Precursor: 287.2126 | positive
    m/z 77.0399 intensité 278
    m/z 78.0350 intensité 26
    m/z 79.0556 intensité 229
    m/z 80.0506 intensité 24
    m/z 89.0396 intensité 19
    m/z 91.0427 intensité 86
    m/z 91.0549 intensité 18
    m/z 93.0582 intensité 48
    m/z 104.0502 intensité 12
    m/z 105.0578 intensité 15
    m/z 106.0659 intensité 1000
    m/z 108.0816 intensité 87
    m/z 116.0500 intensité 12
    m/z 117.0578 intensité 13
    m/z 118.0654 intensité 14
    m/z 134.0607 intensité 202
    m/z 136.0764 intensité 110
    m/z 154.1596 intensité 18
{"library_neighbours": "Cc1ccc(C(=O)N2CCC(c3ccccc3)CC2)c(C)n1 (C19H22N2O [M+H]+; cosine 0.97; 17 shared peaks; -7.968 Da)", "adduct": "[M+H]+", "neutral_mass": "286.2045", "formula": "C18H26N2O", "fragments": "136.0764 C8H10NO+; 134.0607 C8H8NO+; 106.0659 C7H8N+; 79.0556 C6H7+; 77.0399 C6H5+", "smiles": "Cc1ccc(C(=O)N2CCC(C3CCCC3)CC2)c(C)n1", "name": "3-(4-cyclopentylpiperidine-1-carbonyl)-2,6-dimethylpyridine", "instrument": "Bruker timsTOF Pro 2", "collision_energy": "60 eV", "ccs": "179.3"}
